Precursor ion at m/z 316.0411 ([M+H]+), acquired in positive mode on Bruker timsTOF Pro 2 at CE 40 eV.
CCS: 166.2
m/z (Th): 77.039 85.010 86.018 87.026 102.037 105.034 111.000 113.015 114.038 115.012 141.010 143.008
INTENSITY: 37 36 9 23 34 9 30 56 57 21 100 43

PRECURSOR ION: C13H15ClNO4S+
FORMULA: C13H14ClNO4S
GROUPS: carboxylic acid, amide, thioether, benzene ring, aryl chloride
NAME: 3-[2-(2-chlorophenoxy)acetamido]thiolane-3-carboxylic acid
SMILES: O=C(COc1ccccc1Cl)NC1(C(=O)O)CCSC1
